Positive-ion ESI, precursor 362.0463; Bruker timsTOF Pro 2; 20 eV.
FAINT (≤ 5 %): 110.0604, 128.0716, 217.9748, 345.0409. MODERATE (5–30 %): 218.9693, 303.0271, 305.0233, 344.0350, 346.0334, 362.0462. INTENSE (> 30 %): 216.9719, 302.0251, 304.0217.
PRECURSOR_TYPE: [M+H]+
Molecular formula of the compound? C14H16ClNO6S
Which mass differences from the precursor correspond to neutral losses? H2O (water) to 344.0350; C2H4O2 (acetic acid) to 302.0251
Best-matching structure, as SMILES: CS(=O)(=O)c1ccc(Cl)c(C(=O)N2CCOC(CC(=O)O)C2)c1
